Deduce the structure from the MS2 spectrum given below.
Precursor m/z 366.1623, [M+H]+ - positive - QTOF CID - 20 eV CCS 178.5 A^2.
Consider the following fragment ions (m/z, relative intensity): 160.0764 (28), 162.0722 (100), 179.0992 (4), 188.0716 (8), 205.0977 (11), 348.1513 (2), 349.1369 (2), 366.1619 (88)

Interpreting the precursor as [M+H]+ gives M = 366.1623 - 1.0073, i.e. 365.1550 Da.
Formula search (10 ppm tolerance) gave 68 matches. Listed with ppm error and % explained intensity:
C18H21F2N3O3 -0.2 ppm, 100%
C9H23F3N7O3P -0.5 ppm, 100%
C21H20FN3O2 +2.9 ppm, 100%
Fragment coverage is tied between C21H20FN3O2 and C18H21F2N3O3; the assignment is C21H20FN3O2 (+2.9 ppm, RDBE 13).
Formulas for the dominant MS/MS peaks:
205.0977 C11H13N2O2+, loss of C10H8FN
188.0716 C11H10NO2+, loss of C10H11FN2
179.0992 C10H12FN2+, loss of C11H9NO2
162.0722 C10H9FN+, loss of C11H12N2O2
Assign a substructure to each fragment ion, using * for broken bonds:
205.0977 *NC(=O)C1CC(=O)N(C)c2ccccc21
188.0716 *C(=O)C1CC(=O)N(C)c2ccccc21
179.0992 *NCCc1c[nH]c2ccc(F)cc12
162.0722 *CCc1c[nH]c2ccc(F)cc12
With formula C21H20FN3O2, the structure that explains the spectrum is CN1C(=O)CC(C(=O)NCCc2c[nH]c3ccc(F)cc23)c2ccccc21.
